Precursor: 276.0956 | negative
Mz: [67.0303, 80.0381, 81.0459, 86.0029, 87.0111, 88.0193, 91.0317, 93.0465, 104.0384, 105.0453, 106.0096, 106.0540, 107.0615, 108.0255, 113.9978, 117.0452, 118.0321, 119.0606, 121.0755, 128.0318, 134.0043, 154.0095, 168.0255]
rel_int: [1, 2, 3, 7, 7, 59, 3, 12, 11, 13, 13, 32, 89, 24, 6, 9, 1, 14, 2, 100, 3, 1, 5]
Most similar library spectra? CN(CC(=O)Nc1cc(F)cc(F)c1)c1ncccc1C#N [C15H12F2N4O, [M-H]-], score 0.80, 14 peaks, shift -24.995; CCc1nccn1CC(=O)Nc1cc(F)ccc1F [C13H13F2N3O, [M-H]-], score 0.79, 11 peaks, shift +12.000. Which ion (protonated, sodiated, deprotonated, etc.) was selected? [M-H]-. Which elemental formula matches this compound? C14H13F2N3O. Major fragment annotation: 128.0318 C6H4F2N-; 107.0615 C6H7N2-; 88.0193 C6H2N-. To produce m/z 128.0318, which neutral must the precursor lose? C8H8N2O. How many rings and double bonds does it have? 9. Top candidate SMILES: c1cn(CC(=O)Nc2ccc(F)c(F)c2)c(C2CC2)n1. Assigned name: 2-(2-cyclopropyl-1H-imidazol-1-yl)-N-(3,4-difluorophenyl)acetamide. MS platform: Bruker timsTOF Pro 2. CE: 60 eV. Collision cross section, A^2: 162.8.
